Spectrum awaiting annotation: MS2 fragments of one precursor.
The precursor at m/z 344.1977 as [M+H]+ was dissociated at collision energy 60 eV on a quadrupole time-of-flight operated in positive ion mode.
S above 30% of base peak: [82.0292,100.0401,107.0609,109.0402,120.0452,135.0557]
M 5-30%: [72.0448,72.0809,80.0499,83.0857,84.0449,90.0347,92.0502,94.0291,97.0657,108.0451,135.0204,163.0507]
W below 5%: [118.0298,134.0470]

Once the [M+H]+ adduct is accounted for, M = 344.1977 - 1.0073 = 343.1904 Da.
Mass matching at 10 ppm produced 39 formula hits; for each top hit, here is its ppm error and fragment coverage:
C16H26FN3O4 -0.9 ppm, 96%
C19H25N3O3 +2.4 ppm, 100%
C13H26N7O2P +5.4 ppm, 100%
C12H22FN9O2 +6.9 ppm, 100%
Parsimony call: C19H25N3O3 (+2.4 ppm, RDBE 9) beats C13H26N7O2P, which covers the fragments equally but needs more heteroatom kinds.
Product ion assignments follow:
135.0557 C7H7N2O+, loss of C12H19NO2
109.0402 C5H5N2O+, loss of C14H21NO2
107.0609 C6H7N2+, loss of C13H19NO3
82.0292 C4H4NO+, loss of C15H22N2O2
80.0499 C5H6N+, loss of C14H20N2O3
The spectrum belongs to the C19H25N3O3 compound C1(N(CC2CC2)C(=O)CCc2nc(-c3ccoc3)no2)CCCCC1.
